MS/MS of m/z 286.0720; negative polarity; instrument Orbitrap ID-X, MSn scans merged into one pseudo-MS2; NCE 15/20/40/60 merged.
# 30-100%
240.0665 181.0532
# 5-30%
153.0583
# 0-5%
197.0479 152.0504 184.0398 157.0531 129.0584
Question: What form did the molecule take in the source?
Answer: [M+HCOO]-
Question: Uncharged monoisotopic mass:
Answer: 241.0739
Question: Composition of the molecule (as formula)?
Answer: C14H11NO3
Question: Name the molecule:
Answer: Clausine E
Question: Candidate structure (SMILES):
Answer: COC(=O)c1cc(O)c2[nH]c3ccccc3c2c1
